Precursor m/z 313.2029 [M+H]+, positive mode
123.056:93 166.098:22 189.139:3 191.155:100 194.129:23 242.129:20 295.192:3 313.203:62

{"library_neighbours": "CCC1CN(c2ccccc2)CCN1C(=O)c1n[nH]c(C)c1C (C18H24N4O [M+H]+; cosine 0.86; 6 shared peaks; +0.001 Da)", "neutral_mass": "312.1950", "formula": "C18H24N4O", "rdbe": "9", "smiles": "CCC1CN(c2ccccc2)CCN1C(=O)c1nc(C)[nH]c1C", "instrument": "Bruker timsTOF Pro 2", "collision_energy": "20 eV", "ccs": "174.3"}
